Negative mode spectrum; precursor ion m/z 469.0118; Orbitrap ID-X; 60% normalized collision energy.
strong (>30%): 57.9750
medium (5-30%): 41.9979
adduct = [M-H]-
formula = C16H19BrN6O2S2
diagnostic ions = 41.9979 = cyanate
rdbe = 10
smiles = CCN1CCc2c(sc(NC(=S)NC(=O)c3c(Br)cnn3C)c2C(N)=O)C1
